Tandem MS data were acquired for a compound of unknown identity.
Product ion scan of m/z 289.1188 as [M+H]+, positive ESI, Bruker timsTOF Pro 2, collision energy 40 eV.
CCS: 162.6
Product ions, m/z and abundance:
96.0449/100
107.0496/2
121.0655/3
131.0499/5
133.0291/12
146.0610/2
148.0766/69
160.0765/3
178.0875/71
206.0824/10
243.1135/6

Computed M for [M+H]+: 289.1188 - 1.0073 = 288.1115
Within 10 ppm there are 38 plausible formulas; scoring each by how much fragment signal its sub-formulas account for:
C15H16N2O4 +1.8 ppm, 100%
C9H17N6O3P +5.4 ppm, 100%
C8H13FN8O3 +7.1 ppm, 100%
Result: C15H16N2O4 (+1.8 ppm, RDBE 9). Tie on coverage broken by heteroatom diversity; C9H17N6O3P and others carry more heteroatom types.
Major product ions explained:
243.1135 C14H15N2O2+, loss of formic acid (or H2O + CO) (CH2O2)
206.0824 C11H12NO3+, loss of C4H5NO
178.0875 C10H12NO2+, loss of C5H5NO2
148.0766 C9H10NO+, loss of C6H7NO3
133.0291 C8H5O2+, loss of C7H12N2O2
131.0499 C9H7O+, loss of C6H10N2O3
96.0449 C5H6NO+, loss of C10H11NO3
Which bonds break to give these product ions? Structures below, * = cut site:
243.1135 *C1c2ccccc2OCCN1Cc1ncc(C)o1
206.0824 *CN1CCOc2ccccc2C1C(=O)O
178.0875 *C(=O)C1c2ccccc2OCCN1*
148.0766 *C1c2ccccc2OCCN1*
With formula C15H16N2O4, the structure that explains the spectrum is Cc1cnc(CN2CCOc3ccccc3C2C(=O)O)o1.
